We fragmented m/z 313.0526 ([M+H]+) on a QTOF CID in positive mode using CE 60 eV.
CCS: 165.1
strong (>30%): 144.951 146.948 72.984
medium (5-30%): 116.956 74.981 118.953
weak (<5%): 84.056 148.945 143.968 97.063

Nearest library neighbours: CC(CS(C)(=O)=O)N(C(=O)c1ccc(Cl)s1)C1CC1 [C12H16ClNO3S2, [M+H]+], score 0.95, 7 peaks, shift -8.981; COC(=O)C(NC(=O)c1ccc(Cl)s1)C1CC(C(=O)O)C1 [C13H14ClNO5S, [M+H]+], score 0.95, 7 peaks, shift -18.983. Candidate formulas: C12H13ClN4O2S (+1.8 ppm), C18H5FN4O (+1.9 ppm), C9H8F4N4O4 (-9.1 ppm); 83 CHNOPSFCl formulas within 10 ppm. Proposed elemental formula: C12H13ClN4O2S. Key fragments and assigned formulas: 144.951 C5H2ClOS+, 116.956 C4H2ClS+, 84.056 C3H6N3+. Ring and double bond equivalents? 8. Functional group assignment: amide, morpholine, thiophene, aryl chloride. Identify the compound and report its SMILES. Cn1cnnc1C1CN(C(=O)c2ccc(Cl)s2)CCO1.
